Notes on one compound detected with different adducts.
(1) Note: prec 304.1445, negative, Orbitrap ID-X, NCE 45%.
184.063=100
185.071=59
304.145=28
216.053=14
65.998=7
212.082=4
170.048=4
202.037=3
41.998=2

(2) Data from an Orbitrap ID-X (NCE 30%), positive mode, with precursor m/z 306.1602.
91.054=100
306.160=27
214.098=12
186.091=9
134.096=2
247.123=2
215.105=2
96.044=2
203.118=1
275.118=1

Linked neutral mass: 305.1518 from 304.1445 as [M-H]-; 305.1529 from 306.1602 as [M+H]+
Anyone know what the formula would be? C19H19N3O. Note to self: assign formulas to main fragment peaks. from the [M-H]- precursor, 212.082 C12H10N3O-; 185.071 C11H9N2O-; 184.063 C11H8N2O-; 170.048 C10H6N2O-. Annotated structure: CN(Cc1ccccc1)Cc1cc(=O)nc(-c2ccccc2)[nH]1.
